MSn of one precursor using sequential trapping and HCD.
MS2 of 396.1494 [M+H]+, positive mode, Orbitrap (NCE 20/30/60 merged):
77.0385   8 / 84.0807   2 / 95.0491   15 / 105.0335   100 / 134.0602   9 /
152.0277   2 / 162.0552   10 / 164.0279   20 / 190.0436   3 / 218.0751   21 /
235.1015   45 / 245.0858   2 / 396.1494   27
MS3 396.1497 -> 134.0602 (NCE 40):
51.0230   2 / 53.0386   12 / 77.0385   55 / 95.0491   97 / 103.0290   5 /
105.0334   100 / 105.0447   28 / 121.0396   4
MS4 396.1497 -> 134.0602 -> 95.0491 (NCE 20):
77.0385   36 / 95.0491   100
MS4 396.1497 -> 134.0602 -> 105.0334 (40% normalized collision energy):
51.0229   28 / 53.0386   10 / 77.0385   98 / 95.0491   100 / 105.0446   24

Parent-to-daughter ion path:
C20H22N5O2S+ -(C12H14N4OS)-> C8H8NO+ -(C2HN)-> C6H7O+
C20H22N5O2S+ -(C12H14N4OS)-> C8H8NO+ -(CH3N)-> C7H5O+
{"formula": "C20H21N5O2S", "smiles": "c1(N2CCC(NC(=O)CNC(=O)c3ccccc3)CC2)nc2cccnc2s1"}
